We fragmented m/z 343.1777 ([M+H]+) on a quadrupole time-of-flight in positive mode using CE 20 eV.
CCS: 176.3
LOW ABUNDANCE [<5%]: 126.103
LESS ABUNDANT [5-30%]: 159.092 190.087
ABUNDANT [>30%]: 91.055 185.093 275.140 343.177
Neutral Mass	342.1692
Fragments	275.140 C15H19N2O3+, 190.087 C11H12NO2+, 185.093 C8H13N2O3+, 159.092 C10H11N2+, 91.055 C7H7+
Formula	C18H22N4O3
Smiles	CC(Cn1cccn1)NC(=O)C1COCC(=O)N1Cc1ccccc1
